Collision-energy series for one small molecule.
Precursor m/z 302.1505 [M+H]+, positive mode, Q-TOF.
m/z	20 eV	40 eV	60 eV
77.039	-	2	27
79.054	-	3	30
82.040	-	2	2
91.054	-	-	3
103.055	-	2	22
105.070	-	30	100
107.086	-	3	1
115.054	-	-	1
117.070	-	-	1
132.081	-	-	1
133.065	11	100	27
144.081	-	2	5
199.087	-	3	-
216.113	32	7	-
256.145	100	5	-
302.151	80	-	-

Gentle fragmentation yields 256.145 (C15H18N3O+) as the main ion, while stronger fragmentation makes 105.070 (C8H9+) the main ion.
Question: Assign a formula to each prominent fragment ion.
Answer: 256.145 C15H18N3O+; 216.113 C12H14N3O+; 133.065 C9H9O+; 105.070 C8H9+; 103.055 C8H7+; 77.039 C6H5+
Question: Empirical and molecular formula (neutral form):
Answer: C16H19N3O3
Question: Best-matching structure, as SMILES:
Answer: Cc1cc(C)cc(C(=O)Nc2cnn(C(C)(C)C(=O)O)c2)c1
